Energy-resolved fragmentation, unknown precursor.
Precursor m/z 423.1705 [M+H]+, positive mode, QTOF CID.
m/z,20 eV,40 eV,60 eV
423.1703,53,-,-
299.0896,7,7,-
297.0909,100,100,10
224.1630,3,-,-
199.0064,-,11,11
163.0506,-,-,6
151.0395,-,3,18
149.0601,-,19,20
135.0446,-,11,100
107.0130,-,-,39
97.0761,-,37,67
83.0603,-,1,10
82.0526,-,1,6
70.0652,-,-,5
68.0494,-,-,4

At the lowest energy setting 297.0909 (C13H17N2O4S+) is the base peak; at the highest, 135.0446 (C8H7O2+) is.
{"fragments": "297.0909 C13H17N2O4S+; 199.0064 C8H7O4S+; 135.0446 C8H7O2+; 107.0130 C6H3O2+; 97.0761 C5H9N2+; 83.0603 C4H7N2+", "formula": "C19H26N4O5S", "smiles": "CC(C)(C)c1nc(CN2CCN(S(=O)(=O)c3ccc4c(c3)OCCO4)CC2)no1"}
